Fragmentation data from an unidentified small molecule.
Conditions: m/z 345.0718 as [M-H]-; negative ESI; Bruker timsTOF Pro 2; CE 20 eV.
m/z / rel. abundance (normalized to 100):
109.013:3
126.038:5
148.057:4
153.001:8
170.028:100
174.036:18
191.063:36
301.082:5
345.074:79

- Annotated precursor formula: C17H14FN2O3S-
- Peak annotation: 301.082 C16H14FN2OS-, 191.063 C10H8FN2O-, 174.036 C10H5FNO-, 170.028 C7H8NO2S-, 153.001 C7H5O2S-, 148.057 C9H7FN-, 126.038 C6H8NS-
- m/z 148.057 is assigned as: C9H7FN-
- Give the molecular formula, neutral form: C17H15FN2O3S
- Structure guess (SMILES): O=C(O)CC(NC(=O)Cc1c[nH]c2cc(F)ccc12)c1cccs1
